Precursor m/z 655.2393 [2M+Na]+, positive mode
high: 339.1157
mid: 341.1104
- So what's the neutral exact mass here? 316.1257
- What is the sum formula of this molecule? C14H21FN2O3S
- Which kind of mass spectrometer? Bruker timsTOF Pro 2
- Energy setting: 40 eV
- Collision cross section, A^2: 239.0
